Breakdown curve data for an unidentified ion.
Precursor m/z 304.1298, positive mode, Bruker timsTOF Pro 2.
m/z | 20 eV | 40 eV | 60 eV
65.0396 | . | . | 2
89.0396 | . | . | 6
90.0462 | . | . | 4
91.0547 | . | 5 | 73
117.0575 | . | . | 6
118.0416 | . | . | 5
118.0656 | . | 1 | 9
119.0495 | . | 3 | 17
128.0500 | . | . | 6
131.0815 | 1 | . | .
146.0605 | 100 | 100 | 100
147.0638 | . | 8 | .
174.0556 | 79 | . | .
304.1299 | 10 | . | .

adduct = [M+H]+
formula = C15H17N3O4
smiles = NC(=O)C1CN(C(=O)CN2Cc3ccccc3C2=O)CCO1
